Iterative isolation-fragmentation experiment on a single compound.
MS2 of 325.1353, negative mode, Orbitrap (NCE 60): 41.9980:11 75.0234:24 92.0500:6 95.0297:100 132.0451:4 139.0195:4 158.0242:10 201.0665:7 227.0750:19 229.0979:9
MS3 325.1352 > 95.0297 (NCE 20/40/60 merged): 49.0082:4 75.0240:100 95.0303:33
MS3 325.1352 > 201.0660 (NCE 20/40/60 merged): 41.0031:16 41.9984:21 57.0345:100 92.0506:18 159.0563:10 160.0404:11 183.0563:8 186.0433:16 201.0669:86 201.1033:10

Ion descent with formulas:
C19H18FN2O2- -(C13H14N2O2)-> C6H4F-
C19H18FN2O2- -(C8H9F)-> C11H9N2O2-
Which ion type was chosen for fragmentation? [M-H]-
What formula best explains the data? C19H19FN2O2
Structure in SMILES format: c1ccc(F)cc1C(=O)Nc1ccc(CC(=O)N2CCCC2)cc1
